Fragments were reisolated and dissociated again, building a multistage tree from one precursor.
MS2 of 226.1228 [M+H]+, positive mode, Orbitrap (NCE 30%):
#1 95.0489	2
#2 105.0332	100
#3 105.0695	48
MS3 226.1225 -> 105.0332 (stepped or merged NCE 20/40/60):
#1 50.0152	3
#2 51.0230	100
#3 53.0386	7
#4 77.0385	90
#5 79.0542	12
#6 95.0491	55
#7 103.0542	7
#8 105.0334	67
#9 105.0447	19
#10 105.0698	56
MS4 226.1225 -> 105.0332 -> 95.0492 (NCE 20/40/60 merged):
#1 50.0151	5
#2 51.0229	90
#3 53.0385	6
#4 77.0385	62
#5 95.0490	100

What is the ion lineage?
C15H16NO+ -(C8H11N)-> C7H5O+
1. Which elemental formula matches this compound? C15H15NO
2. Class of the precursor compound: Benzenoids > Benzene and substituted derivatives
3. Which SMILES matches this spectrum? c1(CCNC(=O)c2ccccc2)ccccc1
4. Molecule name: N-phenethylbenzamide
